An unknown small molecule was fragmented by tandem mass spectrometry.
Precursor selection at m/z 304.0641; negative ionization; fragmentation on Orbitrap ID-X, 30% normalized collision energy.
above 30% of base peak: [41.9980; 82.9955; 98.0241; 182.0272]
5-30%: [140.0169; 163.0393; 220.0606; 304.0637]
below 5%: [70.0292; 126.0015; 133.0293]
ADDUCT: [M-H]-
FORMULA: C15H15NO4S
GROUPS: amide; alcohol; benzene ring; thiophene
SMILES: CC(O)(CNC(=O)c1cccs1)c1ccc2c(c1)OCO2
